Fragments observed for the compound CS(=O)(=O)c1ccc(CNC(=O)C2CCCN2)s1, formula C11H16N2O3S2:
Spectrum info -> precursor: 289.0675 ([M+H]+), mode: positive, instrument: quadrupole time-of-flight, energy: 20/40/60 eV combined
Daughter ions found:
intense (30-100%) | 70.066 113.006 289.068
moderate (5-30%) | 85.011 174.989 244.047
faint (0-5%) | 209.075
Ion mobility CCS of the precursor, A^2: 169.9
